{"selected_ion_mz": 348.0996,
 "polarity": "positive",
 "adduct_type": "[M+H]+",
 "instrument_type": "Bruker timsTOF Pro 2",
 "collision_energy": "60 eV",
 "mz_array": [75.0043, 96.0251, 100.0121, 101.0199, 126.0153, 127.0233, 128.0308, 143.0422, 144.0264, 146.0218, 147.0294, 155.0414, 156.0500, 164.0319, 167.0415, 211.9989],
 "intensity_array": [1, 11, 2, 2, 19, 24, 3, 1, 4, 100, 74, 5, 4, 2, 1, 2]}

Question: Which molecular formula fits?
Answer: C14H16F3N3O2S
Question: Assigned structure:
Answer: CC(C1CC1)N(CCC#N)S(=O)(=O)c1ccc(C(F)(F)F)nc1
